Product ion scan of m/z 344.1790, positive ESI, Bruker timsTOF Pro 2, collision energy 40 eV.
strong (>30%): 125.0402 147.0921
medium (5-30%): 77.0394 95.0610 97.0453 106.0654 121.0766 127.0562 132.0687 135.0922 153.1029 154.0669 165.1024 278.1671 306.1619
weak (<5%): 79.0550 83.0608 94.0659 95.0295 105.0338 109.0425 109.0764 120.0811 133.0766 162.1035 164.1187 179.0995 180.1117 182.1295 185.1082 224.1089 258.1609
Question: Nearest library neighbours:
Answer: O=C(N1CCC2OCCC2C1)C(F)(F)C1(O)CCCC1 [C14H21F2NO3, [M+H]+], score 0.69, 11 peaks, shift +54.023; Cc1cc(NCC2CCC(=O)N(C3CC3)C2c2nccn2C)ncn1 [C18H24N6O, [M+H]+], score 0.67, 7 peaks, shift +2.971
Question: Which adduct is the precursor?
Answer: [M+H]+
Question: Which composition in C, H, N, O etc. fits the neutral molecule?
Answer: C16H23F2N3O3
Question: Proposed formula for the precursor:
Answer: C16H24F2N3O3+
Question: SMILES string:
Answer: Cn1cc(C2CN(C(=O)C(F)(F)C3(O)CCCC3)CC2CO)cn1
